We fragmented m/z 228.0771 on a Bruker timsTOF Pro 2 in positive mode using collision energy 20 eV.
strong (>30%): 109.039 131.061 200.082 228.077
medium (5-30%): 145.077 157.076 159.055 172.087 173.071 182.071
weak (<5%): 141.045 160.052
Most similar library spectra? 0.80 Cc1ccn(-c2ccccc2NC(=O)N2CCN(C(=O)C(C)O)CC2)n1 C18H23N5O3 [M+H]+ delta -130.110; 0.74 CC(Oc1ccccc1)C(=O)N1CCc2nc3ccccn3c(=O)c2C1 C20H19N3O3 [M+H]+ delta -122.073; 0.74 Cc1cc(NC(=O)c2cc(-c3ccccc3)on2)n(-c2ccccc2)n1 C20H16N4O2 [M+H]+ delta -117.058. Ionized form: [M+H-CH3OH]+. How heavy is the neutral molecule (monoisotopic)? 259.0957. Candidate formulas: C13H13N3O3 (+1.3 ppm), C8H16F3N3OS (-2.2 ppm), C8H13F4N3O2 (+6.4 ppm); 21 CHNOPSFCl formulas within 10 ppm. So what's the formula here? C13H13N3O3. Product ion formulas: 200.082 C11H10N3O+; 182.071 C11H8N3+; 172.087 C10H10N3+; 109.039 C5H5N2O+. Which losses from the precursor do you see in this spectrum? CO (carbon monoxide) to 200.082; CH2O2 (formic acid (or H2O + CO)) to 182.071. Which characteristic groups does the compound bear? ester; amide; methoxy; benzene ring; pyrazole. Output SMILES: COC(=O)c1cccc(NC(=O)c2cc(C)n[nH]2)c1.
